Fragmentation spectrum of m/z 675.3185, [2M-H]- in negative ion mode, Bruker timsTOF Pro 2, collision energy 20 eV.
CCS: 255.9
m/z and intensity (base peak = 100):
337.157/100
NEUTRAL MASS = 338.1630
FORMULA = C20H22N2O3
FRAGMENTS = 337.157 C20H21N2O3-
